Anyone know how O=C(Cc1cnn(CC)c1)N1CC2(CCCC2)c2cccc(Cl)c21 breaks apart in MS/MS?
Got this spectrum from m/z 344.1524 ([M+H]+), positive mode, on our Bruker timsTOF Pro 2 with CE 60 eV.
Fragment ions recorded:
strong (>30%): 81.046 [C4H5N2+] 109.077 [C6H9N2+] 140.027 [C7H7ClN+] 130.066 [C9H8N+]
medium (5-30%): 164.027 [C9H7ClN+] 143.074 [C10H9N+] 144.081 [C10H10N+]
weak (<5%): 156.082 [C11H10N+] 157.090 [C11H11N+] 77.040 [C6H5+] 137.072 [C7H9N2O+] 82.066 95.061 [C5H7N2+] 208.090 [C12H15ClN+] 117.058 [C8H7N+] 109.041
Collision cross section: 187.5
